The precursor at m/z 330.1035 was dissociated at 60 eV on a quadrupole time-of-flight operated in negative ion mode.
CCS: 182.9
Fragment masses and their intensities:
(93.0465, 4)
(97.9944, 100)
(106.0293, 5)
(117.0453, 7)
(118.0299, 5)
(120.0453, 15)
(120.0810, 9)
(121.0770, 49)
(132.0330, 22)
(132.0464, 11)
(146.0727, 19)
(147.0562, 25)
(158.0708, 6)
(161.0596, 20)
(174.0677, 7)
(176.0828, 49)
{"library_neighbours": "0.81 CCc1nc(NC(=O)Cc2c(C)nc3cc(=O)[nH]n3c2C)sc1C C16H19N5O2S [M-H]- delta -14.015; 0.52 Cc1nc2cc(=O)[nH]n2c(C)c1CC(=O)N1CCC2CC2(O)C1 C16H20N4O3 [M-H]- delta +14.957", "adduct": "[M-H]-", "formula": "C15H17N5O2S", "fragments": "176.0828 C9H10N3O-, 147.0562 C8H7N2O-, 97.9944 C3H2N2S-", "smiles": "CCc1csc(NC(=O)Cc2c(C)nc3cc(=O)[nH]n3c2C)n1"}
